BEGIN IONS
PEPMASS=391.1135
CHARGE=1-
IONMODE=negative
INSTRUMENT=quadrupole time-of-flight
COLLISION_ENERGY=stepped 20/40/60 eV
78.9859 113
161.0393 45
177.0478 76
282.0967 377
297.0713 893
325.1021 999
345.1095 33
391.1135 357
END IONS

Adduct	[M+HCOO]-
Formula	C15H20F2N2O3S
Fragments	325.1021 C15H18FN2O3S-; 297.0713 C13H14FN2O3S-; 78.9859 CH3O2S-
Name	1-[1-(2,4-difluorophenyl)cyclobutyl]-3-(3-methanesulfonylpropyl)urea
Smiles	CS(=O)(=O)CCCNC(=O)NC1(c2ccc(F)cc2F)CCC1
